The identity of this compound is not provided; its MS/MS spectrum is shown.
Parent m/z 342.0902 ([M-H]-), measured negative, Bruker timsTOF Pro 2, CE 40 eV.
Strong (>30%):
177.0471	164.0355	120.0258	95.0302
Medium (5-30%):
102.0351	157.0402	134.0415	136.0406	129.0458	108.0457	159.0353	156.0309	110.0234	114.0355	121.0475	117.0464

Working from [M-H]-: M = 342.0902 + 1.0073 = 343.0975 Da.
Formula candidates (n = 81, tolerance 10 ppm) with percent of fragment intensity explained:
C10H14FN9O2S -0.1 ppm, 100%
C14H15F2N3O5 -1.5 ppm, 100%
C11H18N7O2PS -1.6 ppm, 100%
C17H14FN3O4 +1.9 ppm, 100%
C12H15ClFN7O2 +4.4 ppm, 100%
Equal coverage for C17H14FN3O4 and C14H15F2N3O5 in the MS/MS; the formula we report is C17H14FN3O4 (+1.9 ppm, RDBE 12).
Annotated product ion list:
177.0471 C9H6FN2O-, loss of C8H7NO3
164.0355 C8H6NO3-, loss of C9H7FN2O
159.0353 C9H4FN2-, loss of C8H9NO4
157.0402 C9H5N2O-, loss of C8H8FNO3
136.0406 C7H6NO2-, loss of C10H7FN2O2
134.0415 C8H5FN-, loss of C9H8N2O4
129.0458 C8H5N2-, loss of C9H8FNO4
108.0457 C6H6NO-, loss of C11H7FN2O3
95.0302 C6H4F-, loss of C11H9N3O4
Interpreted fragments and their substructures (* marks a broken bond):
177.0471 *Nc1cc(-c2ccccc2F)no1
164.0355 *C(=O)C(C)NC(=O)c1ccoc1
157.0402 *Nc1cc(-c2ccccc2*)no1
136.0406 *C(C)NC(=O)c1ccoc1
Record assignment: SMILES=CC(NC(=O)c1ccoc1)C(=O)Nc1cc(-c2ccccc2F)no1; formula=C17H14FN3O4
Can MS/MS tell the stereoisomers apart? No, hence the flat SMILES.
